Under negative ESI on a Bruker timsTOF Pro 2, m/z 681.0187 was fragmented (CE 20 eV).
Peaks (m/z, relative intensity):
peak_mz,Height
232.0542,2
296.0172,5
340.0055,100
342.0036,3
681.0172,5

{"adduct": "[2M-H]-", "formula": "C14H12ClNO5S", "smiles": "c1cc(C(=O)O)c(Cl)cc1S(=O)(=O)N(C)c1cccc(O)c1"}
